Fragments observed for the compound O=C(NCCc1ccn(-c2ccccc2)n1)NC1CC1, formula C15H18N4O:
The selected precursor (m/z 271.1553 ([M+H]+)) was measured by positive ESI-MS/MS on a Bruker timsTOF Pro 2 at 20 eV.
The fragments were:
171.0923 244 C11H11N2+
188.1190 365 C11H14N3+
214.0985 999 C12H12N3O+
271.1562 30 C15H19N4O+
CCS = 164.8
